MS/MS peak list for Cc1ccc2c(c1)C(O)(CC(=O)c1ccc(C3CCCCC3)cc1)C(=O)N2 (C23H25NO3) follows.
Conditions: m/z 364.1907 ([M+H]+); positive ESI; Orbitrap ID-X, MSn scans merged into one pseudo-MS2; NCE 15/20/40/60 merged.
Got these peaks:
- TALL: 91.0542 187.1119
- MEDIUM: 65.0386 79.0542 105.0336 105.0699 115.0543 117.0699
- SHORT: 67.0542 77.0386 81.0699 129.0700 131.0856
